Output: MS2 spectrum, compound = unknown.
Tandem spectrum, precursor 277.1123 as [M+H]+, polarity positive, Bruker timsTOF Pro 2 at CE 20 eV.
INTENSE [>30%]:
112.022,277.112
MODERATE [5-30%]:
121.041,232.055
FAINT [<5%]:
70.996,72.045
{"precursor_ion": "C13H17N4OS+", "fragments": "232.055 C11H10N3OS+, 121.041 C6H5N2O+, 112.022 C5H6NS+", "neutral_losses": "C2H7N (dimethylamine or ethylamine) to 232.055", "formula": "C13H16N4OS", "rdbe": "8", "smiles": "c1(C)nc(CNc2ccc(C(=O)N(C)C)cn2)cs1"}
